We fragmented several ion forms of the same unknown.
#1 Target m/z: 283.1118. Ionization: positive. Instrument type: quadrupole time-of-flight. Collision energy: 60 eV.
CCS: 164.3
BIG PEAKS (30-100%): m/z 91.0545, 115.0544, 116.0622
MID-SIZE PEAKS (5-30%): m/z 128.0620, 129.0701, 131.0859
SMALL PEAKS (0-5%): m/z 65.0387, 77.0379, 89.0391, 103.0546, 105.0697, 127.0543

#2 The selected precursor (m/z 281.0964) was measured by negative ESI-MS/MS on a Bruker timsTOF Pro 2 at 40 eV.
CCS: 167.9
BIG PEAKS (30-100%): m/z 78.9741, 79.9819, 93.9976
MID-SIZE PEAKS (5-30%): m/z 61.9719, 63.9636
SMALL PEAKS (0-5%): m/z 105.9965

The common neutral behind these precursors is 282.1045 from 283.1118 as [M+H]+; 282.1037 from 281.0964 as [M-H]-.
Q: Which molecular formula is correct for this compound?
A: C13H18N2O3S
Q: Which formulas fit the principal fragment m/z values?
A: from the [M+H]+ precursor, 131.0859 C10H11+; 129.0701 C10H9+; 116.0622 C9H8+; 115.0544 C9H7+; 91.0545 C7H7+
Q: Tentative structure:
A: Cc1cccc(C2(C(=O)NCCS(N)(=O)=O)CC2)c1
